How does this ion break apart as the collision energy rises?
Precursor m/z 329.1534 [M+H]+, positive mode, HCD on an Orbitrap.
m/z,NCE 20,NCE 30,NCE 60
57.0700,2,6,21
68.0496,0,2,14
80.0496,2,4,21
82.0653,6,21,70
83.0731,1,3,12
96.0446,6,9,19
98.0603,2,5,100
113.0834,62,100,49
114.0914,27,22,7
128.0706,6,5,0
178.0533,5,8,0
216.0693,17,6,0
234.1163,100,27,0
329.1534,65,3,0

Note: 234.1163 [C10H20NO3S+] is the top peak at low CE, replaced by 98.0603 [C5H8NO+] once the energy is high.
1. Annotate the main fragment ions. 234.1163 C10H20NO3S+, 216.0693 C9H14NO3S+, 114.0914 C6H12NO+, 113.0834 C6H11NO+, 98.0603 C5H8NO+, 96.0446 C5H6NO+, 83.0731 C5H9N+, 82.0653 C5H8N+
2. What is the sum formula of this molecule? C15H24N2O4S
3. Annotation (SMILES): COC1CC(COc2cccnc2)N(S(=O)(=O)CC(C)C)C1
